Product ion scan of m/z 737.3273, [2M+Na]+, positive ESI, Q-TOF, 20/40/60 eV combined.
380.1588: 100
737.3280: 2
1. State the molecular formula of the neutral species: C19H23N3O4
2. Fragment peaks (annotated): 380.1588 C19H23N3NaO4+
